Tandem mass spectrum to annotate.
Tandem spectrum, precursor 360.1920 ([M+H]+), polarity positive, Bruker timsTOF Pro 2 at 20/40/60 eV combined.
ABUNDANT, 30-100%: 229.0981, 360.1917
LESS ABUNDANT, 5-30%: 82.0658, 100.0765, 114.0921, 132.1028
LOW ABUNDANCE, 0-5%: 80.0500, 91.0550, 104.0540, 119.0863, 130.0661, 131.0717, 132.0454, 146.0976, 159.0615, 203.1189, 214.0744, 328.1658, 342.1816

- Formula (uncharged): C19H25N3O4
- Give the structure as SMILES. COC1CC(CO)N(C(=O)c2nn(-c3cccc(C(C)C)c3)cc2O)C1
- Identify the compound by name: 3-[(2S,4R)-2-(hydroxymethyl)-4-methoxypyrrolidine-1-carbonyl]-1-[3-(propan-2-yl)phenyl]-1H-pyrazol-4-ol
